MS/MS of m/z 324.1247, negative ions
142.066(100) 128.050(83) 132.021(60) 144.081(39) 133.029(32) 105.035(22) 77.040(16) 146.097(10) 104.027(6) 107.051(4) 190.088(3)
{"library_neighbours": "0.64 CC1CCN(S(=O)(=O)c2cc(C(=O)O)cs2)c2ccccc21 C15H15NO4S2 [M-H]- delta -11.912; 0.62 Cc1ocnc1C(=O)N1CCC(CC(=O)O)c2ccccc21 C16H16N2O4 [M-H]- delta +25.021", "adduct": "[M-H]-", "formula": "C19H19NO4", "precursor_ion": "C19H18NO4-", "fragments": "144.081 C10H10N-, 142.066 C10H8N-, 133.029 C8H5O2-, 132.021 C8H4O2-, 128.050 C9H6N-", "groups": "carboxylic acid, amide, phenol, benzene ring", "smiles": "C1(CC(=O)O)CCN(C(=O)Cc2ccc(O)cc2)c2ccccc21", "name": "2-{1-[2-(4-hydroxyphenyl)acetyl]-1,2,3,4-tetrahydroquinolin-4-yl}acetic acid", "instrument": "Bruker timsTOF Pro 2", "collision_energy": "60 eV", "ccs": "169.7"}
